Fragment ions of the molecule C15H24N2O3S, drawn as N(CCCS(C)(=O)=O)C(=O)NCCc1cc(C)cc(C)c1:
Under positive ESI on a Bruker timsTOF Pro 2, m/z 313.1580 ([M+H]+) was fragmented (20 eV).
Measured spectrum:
121.032 26 / 133.102 14 / 138.059 100 / 140.055 6 / 150.128 8 / 176.108 5 / 313.158 4
